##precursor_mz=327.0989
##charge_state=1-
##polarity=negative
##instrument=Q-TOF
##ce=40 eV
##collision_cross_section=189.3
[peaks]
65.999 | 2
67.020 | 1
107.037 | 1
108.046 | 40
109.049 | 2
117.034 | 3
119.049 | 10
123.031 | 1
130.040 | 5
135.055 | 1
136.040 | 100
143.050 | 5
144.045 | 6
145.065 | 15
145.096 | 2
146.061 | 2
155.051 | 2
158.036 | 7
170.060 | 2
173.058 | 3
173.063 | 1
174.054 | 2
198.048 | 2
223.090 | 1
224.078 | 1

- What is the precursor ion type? [M-H]-
- Neutral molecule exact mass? 328.1059
- Which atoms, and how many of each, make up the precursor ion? C17H15N2O5-
- What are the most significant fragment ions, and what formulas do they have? 158.036 C10H6O2-; 145.065 C10H9O-; 144.045 C9H6NO-; 143.050 C10H7O-; 136.040 C7H6NO2-; 119.049 C8H7O-; 117.034 C8H5O-; 108.046 C6H6NO-
- m/z 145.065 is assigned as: C10H9O-
- Neutral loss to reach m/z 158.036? C7H9N2O3
- Which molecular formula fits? C17H16N2O5
- What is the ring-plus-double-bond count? 11
- Which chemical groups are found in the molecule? carboxylic acid; amide; benzene ring
- Give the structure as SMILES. O=C(NC(C(=O)O)c1ccc2c(c1)CCO2)c1cc(C2CC2)no1
